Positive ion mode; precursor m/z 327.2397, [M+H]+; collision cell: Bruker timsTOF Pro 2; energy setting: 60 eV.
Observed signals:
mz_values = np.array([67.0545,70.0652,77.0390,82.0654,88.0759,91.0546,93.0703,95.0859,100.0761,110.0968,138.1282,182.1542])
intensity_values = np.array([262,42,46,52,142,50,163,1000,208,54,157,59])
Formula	C16H30N4O3
Groups	amide, secondary amine, tertiary amine, urea, morpholine
Smiles	CNC(=O)NC(=O)C(C)NCC1(N2CCOCC2)CCCCC1
